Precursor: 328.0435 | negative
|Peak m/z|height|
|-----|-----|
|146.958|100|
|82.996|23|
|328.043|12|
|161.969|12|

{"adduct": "[M-H]-", "formula": "C12H15N3O4S2", "precursor_ion": "C12H14N3O4S2-", "fragments": "161.969 C4H4NO2S2-; 146.958 C4H3O2S2-; 82.996 C4H3S-", "smiles": "Cc1nn(C)c(C)c1C(NS(=O)(=O)c1cccs1)C(=O)O", "name": "2-(thiophene-2-sulfonamido)-2-(1,3,5-trimethyl-1H-pyrazol-4-yl)acetic acid", "instrument": "Bruker timsTOF Pro 2", "collision_energy": "20 eV", "ccs": "168.3"}
